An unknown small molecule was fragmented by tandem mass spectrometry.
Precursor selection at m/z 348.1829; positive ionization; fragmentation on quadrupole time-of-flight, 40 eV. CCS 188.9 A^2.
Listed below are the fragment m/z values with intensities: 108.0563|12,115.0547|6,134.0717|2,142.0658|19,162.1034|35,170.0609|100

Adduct [M+H]+ -> M = 348.1829 - 1.0073 = 347.1756 Da
Formula: C20H21N5O, +2.9 ppm, RDBE 13 (one of 38 candidates at 10 ppm).
How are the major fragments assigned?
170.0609 C11H8NO+, loss of C9H14N4
162.1034 C9H12N3+, loss of C11H10N2O
142.0658 C10H8N+, loss of C10H14N4O
108.0563 C5H6N3+, loss of C15H16N2O
The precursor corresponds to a C20H21N5O species with structure Cc1ccc2cc(C(=O)NCC3CCCN3c3cccnn3)ccc2n1.
